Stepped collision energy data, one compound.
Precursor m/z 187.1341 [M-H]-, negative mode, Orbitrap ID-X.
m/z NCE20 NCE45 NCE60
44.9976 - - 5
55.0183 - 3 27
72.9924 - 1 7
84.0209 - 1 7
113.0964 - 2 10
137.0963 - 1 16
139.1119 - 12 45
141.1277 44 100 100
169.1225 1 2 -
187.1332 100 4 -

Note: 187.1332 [C10H19O3-] is the top peak at low CE, replaced by 141.1277 [C9H17O-] once the energy is high.
Label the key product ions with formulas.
141.1277 C9H17O-; 139.1119 C9H15O-; 137.0963 C9H13O-; 113.0964 C7H13O-; 55.0183 C3H3O-
What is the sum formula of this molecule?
C10H20O3
In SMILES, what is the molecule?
CCCCCCCCC(O)C(=O)O
Which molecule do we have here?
hydroxydecanoic acid
